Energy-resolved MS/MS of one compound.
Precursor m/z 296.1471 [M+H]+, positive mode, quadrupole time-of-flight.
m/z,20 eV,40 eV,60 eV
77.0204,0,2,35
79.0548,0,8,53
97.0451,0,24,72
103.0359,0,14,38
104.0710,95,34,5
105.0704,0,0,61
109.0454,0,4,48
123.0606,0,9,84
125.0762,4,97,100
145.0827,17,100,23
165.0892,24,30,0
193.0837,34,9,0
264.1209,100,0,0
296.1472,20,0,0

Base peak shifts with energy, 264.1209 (C12H17F3NO2+) first, then 125.0762 (C8H10F+) at the top of the ramp.
1. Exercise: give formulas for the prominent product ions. 264.1209 C12H17F3NO2+, 193.0837 C9H12F3O+, 165.0892 C8H12F3+, 145.0827 C8H11F2+, 125.0762 C8H10F+, 123.0606 C8H8F+, 105.0704 C8H9+, 104.0710 C4H10NO2+
2. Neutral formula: C13H20F3NO3
3. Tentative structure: COC(=O)CCNC(=O)CC1CCC(C(F)(F)F)CC1
